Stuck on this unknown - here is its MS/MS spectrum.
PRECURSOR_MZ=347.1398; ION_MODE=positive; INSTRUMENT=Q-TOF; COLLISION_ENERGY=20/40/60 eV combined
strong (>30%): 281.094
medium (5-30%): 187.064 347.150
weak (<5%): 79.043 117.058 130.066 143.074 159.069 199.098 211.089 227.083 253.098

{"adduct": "[M+H-H2O]+", "neutral_mass": "364.1423", "precursor_ion": "C21H19N2O3+", "fragments": "281.094 C16H13N2O3+; 211.089 C13H11N2O+; 187.064 C11H9NO2+; 79.043 C5H5N+", "formula": "C21H20N2O4", "rdbe": "13", "groups": "carboxylic acid, amide, benzene ring, pyridine", "smiles": "c1cncc(Oc2ccc(NC(=O)C3C4C=CC(C4)C3C(=O)O)cc2C)c1", "name": "3-{[3-methyl-4-(pyridin-3-yloxy)phenyl]carbamoyl}bicyclo[2.2.1]hept-5-ene-2-carboxylic acid"}
